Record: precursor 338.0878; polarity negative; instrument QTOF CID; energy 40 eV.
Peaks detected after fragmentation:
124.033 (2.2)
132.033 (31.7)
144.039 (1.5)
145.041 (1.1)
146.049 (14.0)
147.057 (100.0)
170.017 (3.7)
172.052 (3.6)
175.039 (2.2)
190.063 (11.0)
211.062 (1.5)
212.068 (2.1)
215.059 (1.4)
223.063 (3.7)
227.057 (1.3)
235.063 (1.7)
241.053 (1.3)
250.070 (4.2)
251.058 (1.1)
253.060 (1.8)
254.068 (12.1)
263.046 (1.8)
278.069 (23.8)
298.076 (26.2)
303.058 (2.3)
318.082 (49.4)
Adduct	[M-H]-
Formula	C14H12F3N5O2
Smiles	Cn1c(=O)[nH]c2cc(C(=O)Nc3ccn(CC(F)(F)F)n3)ccc21
Name	1-methyl-2-oxo-N-[1-(2,2,2-trifluoroethyl)-1H-pyrazol-3-yl]-2,3-dihydro-1H-1,3-benzodiazole-5-carboxamide
